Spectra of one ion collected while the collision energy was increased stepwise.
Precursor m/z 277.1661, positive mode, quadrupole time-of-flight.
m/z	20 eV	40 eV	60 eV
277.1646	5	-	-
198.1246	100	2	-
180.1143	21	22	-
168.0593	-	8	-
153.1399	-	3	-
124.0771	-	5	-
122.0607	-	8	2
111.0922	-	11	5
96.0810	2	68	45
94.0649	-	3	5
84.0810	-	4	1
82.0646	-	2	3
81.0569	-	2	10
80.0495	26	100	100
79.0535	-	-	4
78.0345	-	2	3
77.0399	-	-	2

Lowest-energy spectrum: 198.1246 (C9H16N3O2+) on top. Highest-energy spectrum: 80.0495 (C5H6N+) on top.
Question: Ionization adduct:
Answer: [M+H]+
Question: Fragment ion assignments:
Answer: 198.1246 C9H16N3O2+, 180.1143 C9H14N3O+, 111.0922 C6H11N2+, 96.0810 C6H10N+, 80.0495 C5H6N+
Question: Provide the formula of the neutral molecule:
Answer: C14H20N4O2
Question: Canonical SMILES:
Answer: C(c1cc[nH]c1)N1CCCC(O)(Cc2nc(C)no2)C1
Question: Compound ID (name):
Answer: 3-[(3-methyl-1,2,4-oxadiazol-5-yl)methyl]-1-[(1H-pyrrol-3-yl)methyl]piperidin-3-ol
